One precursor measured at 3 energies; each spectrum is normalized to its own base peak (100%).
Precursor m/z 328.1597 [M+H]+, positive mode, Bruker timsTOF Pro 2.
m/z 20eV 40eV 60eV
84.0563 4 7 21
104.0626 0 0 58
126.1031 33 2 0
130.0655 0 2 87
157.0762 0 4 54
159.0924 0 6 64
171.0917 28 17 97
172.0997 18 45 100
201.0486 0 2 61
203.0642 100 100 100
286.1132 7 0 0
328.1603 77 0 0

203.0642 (C11H11N2S+) dominates at low energy and 172.0997 (C11H12N2+) at high energy.
{"fragments": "203.0642 C11H11N2S+, 201.0486 C11H9N2S+, 172.0997 C11H12N2+, 171.0917 C11H11N2+, 159.0924 C10H11N2+, 157.0762 C10H9N2+, 126.1031 C6H12N3+, 104.0626 C8H8+", "formula": "C17H21N5S", "smiles": "Cc1cc(-n2ccnc2)ccc1CSc1nnc(C)n1C(C)C"}
